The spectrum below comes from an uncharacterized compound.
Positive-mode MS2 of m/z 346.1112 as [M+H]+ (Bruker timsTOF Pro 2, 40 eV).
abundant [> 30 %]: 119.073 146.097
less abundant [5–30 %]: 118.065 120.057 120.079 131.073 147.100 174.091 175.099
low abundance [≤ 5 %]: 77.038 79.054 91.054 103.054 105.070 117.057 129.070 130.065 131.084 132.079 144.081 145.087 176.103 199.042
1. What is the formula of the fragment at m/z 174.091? C11H12NO+
2. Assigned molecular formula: C18H19NO4S
3. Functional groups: amide, benzene ring
4. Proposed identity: 1-(2,3-dihydro-1H-indol-1-yl)-2-(4-methanesulfonylphenoxy)propan-1-one
5. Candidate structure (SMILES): CC(Oc1ccc(S(C)(=O)=O)cc1)C(=O)N1CCc2ccccc21
